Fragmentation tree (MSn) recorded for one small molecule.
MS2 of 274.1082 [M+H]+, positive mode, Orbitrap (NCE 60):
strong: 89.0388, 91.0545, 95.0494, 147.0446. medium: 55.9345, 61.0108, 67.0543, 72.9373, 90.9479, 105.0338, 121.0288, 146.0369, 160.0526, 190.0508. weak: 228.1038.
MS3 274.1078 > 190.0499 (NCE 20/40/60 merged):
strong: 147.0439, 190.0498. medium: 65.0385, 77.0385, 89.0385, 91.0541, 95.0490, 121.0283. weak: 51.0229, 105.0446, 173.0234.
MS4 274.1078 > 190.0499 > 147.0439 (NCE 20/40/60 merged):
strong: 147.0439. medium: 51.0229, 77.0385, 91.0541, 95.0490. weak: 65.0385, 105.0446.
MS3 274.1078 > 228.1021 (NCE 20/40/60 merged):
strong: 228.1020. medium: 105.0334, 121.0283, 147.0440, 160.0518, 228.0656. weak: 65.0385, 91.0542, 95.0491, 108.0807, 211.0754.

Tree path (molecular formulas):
C15H16NO4+ -(C5H8O)-> C10H8NO3+ -(CHNO)-> C9H7O2+
C15H16NO4+ -(CH2O2)-> C14H14NO2+
{"formula": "C15H15NO4", "smiles": "O=C(NCC1(O)CCC1)c1cc(=O)c2ccccc2o1"}
